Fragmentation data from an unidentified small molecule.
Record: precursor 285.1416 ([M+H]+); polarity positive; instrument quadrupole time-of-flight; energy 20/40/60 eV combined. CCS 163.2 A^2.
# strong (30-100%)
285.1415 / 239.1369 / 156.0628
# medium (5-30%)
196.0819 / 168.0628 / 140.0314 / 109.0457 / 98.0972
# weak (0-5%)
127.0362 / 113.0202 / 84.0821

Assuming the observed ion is [M+H]+, M is 285.1416 - 1.0073 = 284.1343 Da.
Filtering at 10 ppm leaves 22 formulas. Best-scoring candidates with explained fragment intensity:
C15H22FO2P +0.6 ppm, 58%
C9H24N4O2S2 +0.9 ppm, 60%
C14H18F2N2O2 +2.4 ppm, 99%
C8H20N4O7 +4.0 ppm, 81%
Formula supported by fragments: C14H18F2N2O2, +2.4 ppm, RDBE 6.
Annotated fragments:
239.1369 C13H17F2N2+, loss of formic acid (or H2O + CO) (CH2O2)
196.0819 C10H10F2N2+, loss of C4H9O2
168.0628 C9H8F2N+, loss of C5H11NO2
156.0628 C8H8F2N+, loss of C6H11NO2
140.0314 C7H4F2N+, loss of C7H15NO2
Annotated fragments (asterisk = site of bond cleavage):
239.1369 *C(CC)N1CCN(c2cc(F)ccc2F)CC1
196.0819 *N1CCN(c2cc(F)ccc2F)CC1
Match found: C14H18F2N2O2 / CCC(C(=O)O)N1CCN(c2cc(F)ccc2F)CC1
